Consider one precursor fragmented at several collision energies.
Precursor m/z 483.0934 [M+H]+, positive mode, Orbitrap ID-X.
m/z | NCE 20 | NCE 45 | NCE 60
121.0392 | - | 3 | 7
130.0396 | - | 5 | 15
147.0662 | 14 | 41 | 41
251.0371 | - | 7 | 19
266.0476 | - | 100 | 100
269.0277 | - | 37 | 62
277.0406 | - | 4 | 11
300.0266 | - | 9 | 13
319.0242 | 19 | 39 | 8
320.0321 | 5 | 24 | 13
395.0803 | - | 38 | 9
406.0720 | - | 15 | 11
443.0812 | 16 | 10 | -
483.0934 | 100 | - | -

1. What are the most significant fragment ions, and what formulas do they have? 443.0812 C23H13ClFN6O+, 395.0803 C22H12ClN6+, 319.0242 C16H7ClF3N2+, 251.0371 C15H8ClN2+, 147.0662 C7H7N4+, 130.0396 C7H4N3+
2. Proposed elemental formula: C23H14ClF3N6O
3. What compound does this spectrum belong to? Seletalisib
4. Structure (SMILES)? [O-][n+]1cccc(-c2nc3c(Cl)cccc3cc2C(Nc2ncnc3cccnc23)C(F)(F)F)c1
